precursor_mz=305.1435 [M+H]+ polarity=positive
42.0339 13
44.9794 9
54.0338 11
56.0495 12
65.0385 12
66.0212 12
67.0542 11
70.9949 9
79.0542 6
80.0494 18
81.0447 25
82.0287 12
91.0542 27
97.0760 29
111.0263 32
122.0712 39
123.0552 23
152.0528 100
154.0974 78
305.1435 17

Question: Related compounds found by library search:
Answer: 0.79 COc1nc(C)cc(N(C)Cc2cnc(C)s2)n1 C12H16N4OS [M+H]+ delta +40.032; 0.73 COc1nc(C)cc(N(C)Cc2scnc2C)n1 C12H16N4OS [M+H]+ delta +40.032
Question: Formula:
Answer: C15H20N4OS
Question: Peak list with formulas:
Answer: 154.0974 C7H12N3O+; 152.0528 C8H10NS+; 122.0712 C6H8N3+; 97.0760 C5H9N2+; 81.0447 C4H5N2+
Question: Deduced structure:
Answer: COc1nc(C)cc(N(C)Cc2nc3c(s2)CCCC3)n1
Question: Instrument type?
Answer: Orbitrap ID-X, MSn scans merged into one pseudo-MS2
Question: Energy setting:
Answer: stepped or merged NCE 20/40/45/60
